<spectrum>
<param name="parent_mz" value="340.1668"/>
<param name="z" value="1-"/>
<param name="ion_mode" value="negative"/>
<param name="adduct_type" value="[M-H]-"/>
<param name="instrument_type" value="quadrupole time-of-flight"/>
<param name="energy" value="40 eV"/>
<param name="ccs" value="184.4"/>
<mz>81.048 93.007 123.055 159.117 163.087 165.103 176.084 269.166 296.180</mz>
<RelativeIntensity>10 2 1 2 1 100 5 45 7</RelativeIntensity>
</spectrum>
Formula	C19H23N3O3
Smiles	Cn1cc(C(=O)N2CCC(C(CC(=O)O)c3ccccc3)CC2)cn1
Name	3-[1-(1-methyl-1H-pyrazole-4-carbonyl)piperidin-4-yl]-3-phenylpropanoic acid
